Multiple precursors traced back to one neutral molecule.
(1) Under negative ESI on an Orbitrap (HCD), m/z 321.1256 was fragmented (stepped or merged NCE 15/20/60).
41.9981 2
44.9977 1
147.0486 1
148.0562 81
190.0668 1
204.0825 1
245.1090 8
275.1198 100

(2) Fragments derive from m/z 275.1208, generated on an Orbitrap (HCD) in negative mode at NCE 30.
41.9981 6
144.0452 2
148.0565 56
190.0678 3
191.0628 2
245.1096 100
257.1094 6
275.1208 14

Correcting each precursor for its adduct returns 276.1274 from 321.1256 as [M+HCOO]-; 276.1281 from 275.1208 as [M-H]-.
Assigned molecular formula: C15H17FN2O2. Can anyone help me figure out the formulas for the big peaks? from the [M+HCOO]- precursor, 275.1198 C15H16FN2O2-, 245.1090 C14H14FN2O-, 148.0562 C9H7FN-. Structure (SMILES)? c1(C)cc(F)cc2[nH]c(C(=O)NC3(CCO)CC3)cc12.
